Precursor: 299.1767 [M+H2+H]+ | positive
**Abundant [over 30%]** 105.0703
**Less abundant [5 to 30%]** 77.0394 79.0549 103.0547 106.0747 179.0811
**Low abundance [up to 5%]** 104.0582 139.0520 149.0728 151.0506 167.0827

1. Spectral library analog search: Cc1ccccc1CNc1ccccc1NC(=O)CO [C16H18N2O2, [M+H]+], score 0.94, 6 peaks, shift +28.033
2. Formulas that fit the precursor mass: C12H22F2N2O4 (-3.3 ppm), C10H25ClN6S (-4.1 ppm), C18H20N2O2 (+4.4 ppm), C10H24N4O4S (+6.6 ppm); 25 CHNOPSFCl formulas within 10 ppm
3. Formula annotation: C18H20N2O2
4. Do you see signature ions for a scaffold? 77.0394 = phenyl
5. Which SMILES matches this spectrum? CCOC(=O)c1ccc(N2CCc3ccccc3C2C)nc1
6. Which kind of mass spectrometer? Bruker timsTOF Pro 2
7. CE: 40 eV
8. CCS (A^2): 169.3
